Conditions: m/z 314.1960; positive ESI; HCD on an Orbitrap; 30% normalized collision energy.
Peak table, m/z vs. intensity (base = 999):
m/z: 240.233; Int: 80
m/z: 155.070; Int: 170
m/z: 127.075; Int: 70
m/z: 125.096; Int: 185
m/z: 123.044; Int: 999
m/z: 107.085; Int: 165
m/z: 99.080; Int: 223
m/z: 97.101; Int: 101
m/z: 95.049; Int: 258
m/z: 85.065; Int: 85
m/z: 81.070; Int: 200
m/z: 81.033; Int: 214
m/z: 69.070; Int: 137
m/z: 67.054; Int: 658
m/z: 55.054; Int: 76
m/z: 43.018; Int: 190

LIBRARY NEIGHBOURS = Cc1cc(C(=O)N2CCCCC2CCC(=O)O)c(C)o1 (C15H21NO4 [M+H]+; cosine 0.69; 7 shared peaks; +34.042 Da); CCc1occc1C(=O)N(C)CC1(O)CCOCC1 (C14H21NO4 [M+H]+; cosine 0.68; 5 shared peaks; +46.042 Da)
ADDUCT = [M+NH4]+
NEUTRAL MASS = 296.1624
CANDIDATE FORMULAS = C14H26F2O2S (+0.1 ppm), C16H24O5 (-0.7 ppm), C10H25N4O4P (+2.8 ppm), C17H25FOS (+3.9 ppm); 11 CHNOPSFCl formulas within 5 ppm
FORMULA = C16H24O5
FRAGMENTS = 125.096 C8H13O+; 123.044 C7H7O2+; 99.080 C6H11O+; 95.049 C6H7O+; 81.070 C6H9+; 81.033 C5H5O+; 67.054 C5H7+; 43.018 C2H3O+
DIAGNOSTIC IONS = 69.070 = prenyl cation
CLASS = Organooxygen compounds / Alcohols and polyols
SMILES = COC1C(=O)CCC2(CO2)C1(O)C1(C)OC1CC=C(C)C
NAME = Ovalicin
REPORTED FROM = Pseudallescheria boydii
